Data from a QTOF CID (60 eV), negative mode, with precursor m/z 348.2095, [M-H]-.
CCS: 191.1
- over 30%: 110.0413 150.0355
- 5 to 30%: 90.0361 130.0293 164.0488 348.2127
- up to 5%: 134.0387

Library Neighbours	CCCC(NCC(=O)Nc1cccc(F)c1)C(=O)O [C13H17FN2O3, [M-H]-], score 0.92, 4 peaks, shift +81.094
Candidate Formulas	C19H28FN3O2 (+0.6 ppm), C16H29F2N3O3 (-2.6 ppm), C14H29ClFN7 (+3.1 ppm), C17H27F4N3 (+7.6 ppm), C16H32FN3O2S (-9.0 ppm); 19 CHNOPSFCl formulas within 10 ppm
Formula	C19H28FN3O2
Fragments	150.0355 C8H5FNO-, 130.0293 C8H4NO-, 110.0413 C6H5FN-
Smiles	O=C(CCN1CCC(CN2CCOCC2)CC1)Nc1cccc(F)c1
Name	N-(3-fluorophenyl)-3-{4-[(morpholin-4-yl)methyl]piperidin-1-yl}propanamide
